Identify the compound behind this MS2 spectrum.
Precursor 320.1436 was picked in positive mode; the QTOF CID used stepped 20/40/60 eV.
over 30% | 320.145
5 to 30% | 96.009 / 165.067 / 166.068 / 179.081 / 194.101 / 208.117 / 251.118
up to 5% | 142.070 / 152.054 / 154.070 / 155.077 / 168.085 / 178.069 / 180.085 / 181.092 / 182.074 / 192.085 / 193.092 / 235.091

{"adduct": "[M+H]+", "formula": "C16H21N3O2S", "smiles": "c1(C2CCCCN2C(=O)c2ccon2)nc(C(C)(C)C)cs1"}
